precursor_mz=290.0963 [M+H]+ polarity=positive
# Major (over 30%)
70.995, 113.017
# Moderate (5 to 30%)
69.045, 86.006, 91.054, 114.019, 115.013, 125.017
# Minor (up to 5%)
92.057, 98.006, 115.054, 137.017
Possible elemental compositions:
C14H15N3O2S (+1.8 ppm), C11H13F6NO (-3.8 ppm), C15H16NO3P (+7.8 ppm); 40 CHNOPSFCl formulas within 10 ppm
Candidate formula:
C14H15N3O2S
Any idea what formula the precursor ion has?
C14H16N3O2S+
What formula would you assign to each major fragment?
125.017 C5H5N2S+, 113.017 C4H5N2S+, 91.054 C7H7+, 86.006 C3H4NS+, 69.045 C3H5N2+
Which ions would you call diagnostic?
91.054 = benzyl/tropylium
Substructure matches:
amide; benzene ring; thiazole
Proposed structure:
CC(=O)NCC(=O)Nc1nc(Cc2ccccc2)cs1
Instrument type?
Bruker timsTOF Pro 2
Energy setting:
60 eV
CCS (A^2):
165.9
